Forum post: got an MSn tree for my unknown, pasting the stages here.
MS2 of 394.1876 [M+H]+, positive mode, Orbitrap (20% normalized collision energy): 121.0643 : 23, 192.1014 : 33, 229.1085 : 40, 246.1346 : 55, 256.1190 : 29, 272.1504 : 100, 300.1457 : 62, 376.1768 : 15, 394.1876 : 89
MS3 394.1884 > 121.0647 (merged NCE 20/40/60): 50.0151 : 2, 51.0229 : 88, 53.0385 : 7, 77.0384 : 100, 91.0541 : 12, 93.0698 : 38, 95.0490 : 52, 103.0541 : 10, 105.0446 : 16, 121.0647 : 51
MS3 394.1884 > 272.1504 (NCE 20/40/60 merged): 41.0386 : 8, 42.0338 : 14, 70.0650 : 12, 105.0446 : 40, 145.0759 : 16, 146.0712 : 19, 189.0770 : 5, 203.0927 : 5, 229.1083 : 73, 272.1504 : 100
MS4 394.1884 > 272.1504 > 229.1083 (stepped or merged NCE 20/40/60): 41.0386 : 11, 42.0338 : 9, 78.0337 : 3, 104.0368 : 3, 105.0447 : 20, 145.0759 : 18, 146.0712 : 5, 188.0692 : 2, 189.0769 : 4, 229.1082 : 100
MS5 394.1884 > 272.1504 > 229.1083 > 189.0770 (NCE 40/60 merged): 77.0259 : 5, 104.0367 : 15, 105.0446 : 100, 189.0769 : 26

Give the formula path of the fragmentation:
C21H24N5O3+ -(C13H15N5O2)-> C8H9O+
C21H24N5O3+ -(C7H6O2)-> C14H18N5O+ -(C2H5N)-> C12H13N4O+ -(C3H4)-> C9H9N4O+
Empirical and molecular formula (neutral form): C21H23N5O3
Elucidated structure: c1cccc(OC(C)C(=O)NCCn2nc(-c3cccnc3)n(C3CC3)c2=O)c1
